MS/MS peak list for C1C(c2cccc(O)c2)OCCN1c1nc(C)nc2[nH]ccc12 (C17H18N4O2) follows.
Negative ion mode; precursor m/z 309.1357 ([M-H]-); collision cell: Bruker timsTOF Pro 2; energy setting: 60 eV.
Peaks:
- s (over 30%): 171.0682; 116.0252
- m (5 to 30%): 263.0971; 159.0558; 157.0521; 146.0599; 132.0586; 132.0453; 131.0481; 131.0373; 107.0498; 105.0460
CCS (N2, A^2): 168.2
